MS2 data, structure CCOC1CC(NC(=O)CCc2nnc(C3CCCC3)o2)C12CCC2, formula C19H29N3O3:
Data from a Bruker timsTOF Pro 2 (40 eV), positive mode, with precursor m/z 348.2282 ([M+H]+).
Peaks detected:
(193.0975, 999) [C10H13N2O2+] (165.1029, 45) [C9H13N2O+] (125.0350, 157) [C5H5N2O2+] (123.0928, 33) [C7H11N2+] (111.0811, 30) [C7H11O+] (110.0971, 54) [C7H12N+] (100.0399, 373) (97.0403, 28) [C4H5N2O+] (94.0662, 135) [C6H8N+] (93.0706, 163) [C7H9+] (91.0549, 189) [C7H7+] (82.0296, 52) [C4H4NO+] (79.0551, 28) [C6H7+] (77.0393, 199) [C6H5+] (72.0453, 75) [C3H6NO+] (67.0551, 65) [C5H7+]
CCS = 197.9
